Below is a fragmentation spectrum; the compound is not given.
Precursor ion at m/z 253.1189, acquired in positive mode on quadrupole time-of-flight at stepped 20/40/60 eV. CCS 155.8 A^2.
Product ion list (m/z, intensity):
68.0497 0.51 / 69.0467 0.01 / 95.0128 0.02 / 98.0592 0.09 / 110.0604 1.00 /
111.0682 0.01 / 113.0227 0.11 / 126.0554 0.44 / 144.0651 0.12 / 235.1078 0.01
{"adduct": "[M+H]+", "formula": "C12H16N2O4", "smiles": "Cc1noc(C)c1CN(C)C(=O)C1CC1C(=O)O"}
